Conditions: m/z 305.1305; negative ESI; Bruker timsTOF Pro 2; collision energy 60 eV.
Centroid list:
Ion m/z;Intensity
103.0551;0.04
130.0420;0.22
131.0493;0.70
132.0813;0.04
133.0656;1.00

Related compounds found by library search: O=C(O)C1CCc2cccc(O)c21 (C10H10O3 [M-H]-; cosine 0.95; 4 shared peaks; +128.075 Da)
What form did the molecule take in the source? [M-H]-
What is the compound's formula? C16H19FN2O3
From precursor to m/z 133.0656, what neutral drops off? C7H9FN2O2
Inferred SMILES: NC(=O)C1CC(F)CN1C(=O)COc1ccc2c(c1)CCC2
